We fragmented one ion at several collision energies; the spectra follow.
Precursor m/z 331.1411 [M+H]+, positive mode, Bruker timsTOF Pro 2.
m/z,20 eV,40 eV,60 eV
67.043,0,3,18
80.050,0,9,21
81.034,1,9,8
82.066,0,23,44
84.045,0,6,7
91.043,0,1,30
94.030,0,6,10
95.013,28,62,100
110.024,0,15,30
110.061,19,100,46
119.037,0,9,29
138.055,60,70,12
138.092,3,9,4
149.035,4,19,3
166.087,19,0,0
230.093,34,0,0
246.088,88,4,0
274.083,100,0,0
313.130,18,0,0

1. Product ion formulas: 313.130 C16H17N4O3+; 274.083 C13H12N3O4+; 246.088 C12H12N3O3+; 230.093 C12H12N3O2+; 166.087 C9H12NO2+; 149.035 C7H5N2O2+; 138.055 C7H8NO2+; 110.061 C6H8NO+
2. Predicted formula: C16H18N4O4
3. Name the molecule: N1-cyclopropyl-N'1-{[5-(furan-2-yl)-1,2,4-oxadiazol-3-yl]methyl}cyclobutane-1,1-dicarboxamide
4. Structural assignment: O=C(NCc1noc(-c2ccco2)n1)C1(C(=O)NC2CC2)CCC1
